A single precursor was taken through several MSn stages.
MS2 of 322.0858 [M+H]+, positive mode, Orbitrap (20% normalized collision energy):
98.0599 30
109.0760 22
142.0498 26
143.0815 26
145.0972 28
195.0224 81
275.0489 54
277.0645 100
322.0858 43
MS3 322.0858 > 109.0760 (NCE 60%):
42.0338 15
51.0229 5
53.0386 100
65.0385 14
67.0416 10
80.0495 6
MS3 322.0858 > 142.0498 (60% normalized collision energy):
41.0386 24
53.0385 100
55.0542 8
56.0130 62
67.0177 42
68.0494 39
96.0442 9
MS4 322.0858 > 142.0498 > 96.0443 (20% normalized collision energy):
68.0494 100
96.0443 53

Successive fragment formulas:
C14H16N3O4S+ -(C8H7NO4S)-> C6H9N2+
C14H16N3O4S+ -(C8H8N2OS)-> C6H8NO3+ -(CH2O2)-> C5H6NO+
Suggest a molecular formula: C14H15N3O4S. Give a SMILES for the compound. NC(=O)C1(O)CCN(C(=O)c2cc(-c3cccs3)on2)CC1.
